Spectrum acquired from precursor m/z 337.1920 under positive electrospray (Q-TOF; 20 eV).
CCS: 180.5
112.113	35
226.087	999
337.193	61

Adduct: [M+H]+
Formula: C21H24N2O2
Precursor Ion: C21H25N2O2+
Smiles: COc1cccc(Nc2ccccc2C(=O)N2CCC(C3CC3)C2)c1
